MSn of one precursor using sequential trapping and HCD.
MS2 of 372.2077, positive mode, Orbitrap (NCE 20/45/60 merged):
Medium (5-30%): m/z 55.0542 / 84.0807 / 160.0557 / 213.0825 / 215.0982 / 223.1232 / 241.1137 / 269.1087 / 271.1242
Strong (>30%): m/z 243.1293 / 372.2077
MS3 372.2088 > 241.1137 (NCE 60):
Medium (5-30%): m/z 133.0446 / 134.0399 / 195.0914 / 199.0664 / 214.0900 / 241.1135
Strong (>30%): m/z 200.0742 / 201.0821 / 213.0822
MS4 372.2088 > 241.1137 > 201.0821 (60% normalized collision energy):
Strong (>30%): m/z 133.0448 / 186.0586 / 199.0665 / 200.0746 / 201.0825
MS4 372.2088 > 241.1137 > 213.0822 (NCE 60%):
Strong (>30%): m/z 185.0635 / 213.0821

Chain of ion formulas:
C21H27FN3O2+ -(C6H13NO2)-> C15H14FN2+ -(C3H4)-> C12H10FN2+
C21H27FN3O2+ -(C6H13NO2)-> C15H14FN2+ -(C2H4)-> C13H10FN2+
Ion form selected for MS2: [M+H]+. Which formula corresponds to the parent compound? C21H26FN3O2. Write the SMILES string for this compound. COCc1cc(N2CCCC(C(=O)NCC3CC3)C2)c2cc(F)ccc2n1.
